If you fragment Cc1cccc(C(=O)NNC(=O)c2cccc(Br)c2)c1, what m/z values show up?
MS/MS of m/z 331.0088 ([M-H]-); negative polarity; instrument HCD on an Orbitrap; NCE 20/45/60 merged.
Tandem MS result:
m/z        I(rel)     Annotation
================================
41.9980    25         CNO-
78.9182    45         Br-
91.0547    2          C7H7-
131.0610   3          C8H7N2-
134.0604   4          C8H8NO-
135.0445   9
175.0505   7          C9H7N2O2-
194.9556   2          C7H4BrN2-
197.9552   5          C7H5BrNO-
198.9392   8
331.0088   100        C15H12BrN2O2-
